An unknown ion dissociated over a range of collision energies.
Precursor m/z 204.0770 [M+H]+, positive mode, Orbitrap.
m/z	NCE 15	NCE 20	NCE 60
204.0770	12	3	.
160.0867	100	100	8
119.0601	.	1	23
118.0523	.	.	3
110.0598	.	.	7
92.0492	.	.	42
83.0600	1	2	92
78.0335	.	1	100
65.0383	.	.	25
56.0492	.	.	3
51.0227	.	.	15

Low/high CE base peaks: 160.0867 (C9H10N3+) / 78.0335 (C5H4N+).
- Annotate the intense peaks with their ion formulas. 160.0867 C9H10N3+, 83.0600 C4H7N2+, 78.0335 C5H4N+
- Elemental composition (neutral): C10H9N3O2
- Inferred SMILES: c1cnc(C)n1-c1ccnc(C(=O)O)c1
